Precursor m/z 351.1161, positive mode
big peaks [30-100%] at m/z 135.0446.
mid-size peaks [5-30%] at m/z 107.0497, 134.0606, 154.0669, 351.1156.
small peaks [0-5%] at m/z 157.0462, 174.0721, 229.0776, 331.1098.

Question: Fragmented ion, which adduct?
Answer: [M+H]+
Question: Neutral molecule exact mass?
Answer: 350.1078
Question: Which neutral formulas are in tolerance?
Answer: C15H21F3N2S2 (-2.9 ppm), C17H16F2N2O4 (+2.9 ppm), C20H15FN2O3 (+6.1 ppm), C16H18N2O7 (-7.4 ppm), C7H18Cl2F2N10 (+7.8 ppm); 105 CHNOPSFCl formulas within 10 ppm
Question: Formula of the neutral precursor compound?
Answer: C17H16F2N2O4
Question: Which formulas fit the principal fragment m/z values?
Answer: 331.1098 C17H16FN2O4+; 135.0446 C8H7O2+; 107.0497 C7H7O+
Question: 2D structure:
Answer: O=C(NCc1ccc2c(c1)OCO2)NCc1ccccc1OC(F)F
Question: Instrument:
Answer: Bruker timsTOF Pro 2
Question: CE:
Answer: 20 eV
Question: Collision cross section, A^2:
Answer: 174.5
